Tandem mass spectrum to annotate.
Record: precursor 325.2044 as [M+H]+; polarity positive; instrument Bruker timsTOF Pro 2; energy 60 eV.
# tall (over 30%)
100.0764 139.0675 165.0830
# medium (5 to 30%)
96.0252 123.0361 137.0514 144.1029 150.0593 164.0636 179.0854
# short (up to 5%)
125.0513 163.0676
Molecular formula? C16H25FN4O2. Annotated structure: OC(CN1CCOCC1)CN1CCN(c2ccc(F)cn2)CC1.
